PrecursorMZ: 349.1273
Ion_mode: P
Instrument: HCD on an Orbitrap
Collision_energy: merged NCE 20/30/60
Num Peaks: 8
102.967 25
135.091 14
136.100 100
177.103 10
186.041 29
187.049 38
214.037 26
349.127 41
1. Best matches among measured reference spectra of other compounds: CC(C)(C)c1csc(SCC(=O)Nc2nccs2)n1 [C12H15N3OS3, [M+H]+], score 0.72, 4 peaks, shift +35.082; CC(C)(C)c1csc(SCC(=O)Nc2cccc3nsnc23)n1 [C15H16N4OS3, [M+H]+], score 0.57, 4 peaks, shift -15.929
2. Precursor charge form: [M]+
3. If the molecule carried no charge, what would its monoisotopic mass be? 349.1283
4. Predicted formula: C17H23N3OS2
5. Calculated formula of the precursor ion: C17H23N3OS2+
6. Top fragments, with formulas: 187.049 C8H13NS2+; 186.041 C8H12NS2+; 136.100 C8H12N2+
7. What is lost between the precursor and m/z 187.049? C9H10N2O
8. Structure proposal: CN(C)c1ccc(NC(=O)CSc2nc(C(C)(C)C)cs2)cc1
